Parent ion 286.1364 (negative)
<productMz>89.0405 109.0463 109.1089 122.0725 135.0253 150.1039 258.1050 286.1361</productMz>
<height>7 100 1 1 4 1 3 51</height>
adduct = [M-H]-
neutral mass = 287.1434
formula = C16H18FN3O
groups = amide; benzene ring; pyrazole; aryl fluoride
smiles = c1ccc(F)cc1CC(=O)Nc1cc(C2CCC2)nn1C
instrument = Bruker timsTOF Pro 2
collision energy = stepped 20/40/60 eV
ccs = 176.4
